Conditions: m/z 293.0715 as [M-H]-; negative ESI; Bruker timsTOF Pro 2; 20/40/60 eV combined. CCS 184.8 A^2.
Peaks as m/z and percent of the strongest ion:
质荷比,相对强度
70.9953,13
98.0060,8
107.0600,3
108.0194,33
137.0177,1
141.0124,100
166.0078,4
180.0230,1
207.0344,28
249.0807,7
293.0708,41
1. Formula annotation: C12H14N4O3S
2. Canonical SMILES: C(=O)(Nc1ccn(C(C)(C)C(=O)O)n1)c1scnc1C
